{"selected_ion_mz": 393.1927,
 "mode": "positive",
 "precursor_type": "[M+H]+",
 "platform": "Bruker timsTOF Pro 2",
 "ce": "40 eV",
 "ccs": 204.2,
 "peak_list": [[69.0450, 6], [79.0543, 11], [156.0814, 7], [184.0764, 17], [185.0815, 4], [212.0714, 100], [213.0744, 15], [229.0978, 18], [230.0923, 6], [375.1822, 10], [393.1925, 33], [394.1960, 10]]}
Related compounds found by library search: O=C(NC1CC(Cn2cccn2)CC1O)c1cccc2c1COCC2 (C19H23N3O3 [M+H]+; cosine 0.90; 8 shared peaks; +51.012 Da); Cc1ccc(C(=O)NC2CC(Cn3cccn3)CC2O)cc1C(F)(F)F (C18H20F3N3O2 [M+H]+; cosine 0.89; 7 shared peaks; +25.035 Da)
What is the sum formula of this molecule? C22H24N4O3
Label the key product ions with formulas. 375.1822 C22H23N4O2+, 229.0978 C13H13N2O2+, 212.0714 C13H10NO2+, 184.0764 C12H10NO+, 79.0543 C6H7+
Compound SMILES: Cc1ccc(C(=O)NC2CC(Cn3cccn3)CC2O)cc1Oc1ccncc1
